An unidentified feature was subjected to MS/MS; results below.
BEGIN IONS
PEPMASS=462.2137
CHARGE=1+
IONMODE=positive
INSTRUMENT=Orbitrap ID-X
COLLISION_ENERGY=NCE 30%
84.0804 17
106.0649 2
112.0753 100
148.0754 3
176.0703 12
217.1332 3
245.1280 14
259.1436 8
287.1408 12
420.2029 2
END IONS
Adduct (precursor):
[M+H]+
Provide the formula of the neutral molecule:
C25H27N5O4
Top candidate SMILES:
CC(=O)Nc1ccc(CC(=O)N2CCCC(c3nc(-c4ccc(NC(C)=O)cc4)no3)C2)cc1
What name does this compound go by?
N-[4-(5-{1-[2-(4-ACETAMIDOPHENYL)ACETYL]PIPERIDIN-3-YL}-1,2,4-OXADIAZOL-3-YL)PHENYL]ACETAMIDE
